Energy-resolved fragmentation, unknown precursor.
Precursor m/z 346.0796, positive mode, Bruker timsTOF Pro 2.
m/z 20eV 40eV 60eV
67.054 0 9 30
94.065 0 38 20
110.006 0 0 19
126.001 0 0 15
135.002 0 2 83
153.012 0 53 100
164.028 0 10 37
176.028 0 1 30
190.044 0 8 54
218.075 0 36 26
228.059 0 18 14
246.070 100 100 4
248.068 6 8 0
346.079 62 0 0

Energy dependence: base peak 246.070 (C12H12N3OS+) at low CE -> 153.012 (C6H5N2OS+) at high CE.
What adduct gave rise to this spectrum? [M+H]+
Which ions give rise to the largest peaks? 246.070 C12H12N3OS+, 228.059 C12H10N3S+, 218.075 C11H12N3S+, 190.044 C9H8N3S+, 176.028 C8H6N3S+, 164.028 C7H6N3S+, 153.012 C6H5N2OS+, 135.002 C6H3N2S+
What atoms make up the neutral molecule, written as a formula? C15H15N5OS2
Q: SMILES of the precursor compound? O=C(Nc1nccs1)C1CCCN(c2ncnc3sccc23)C1
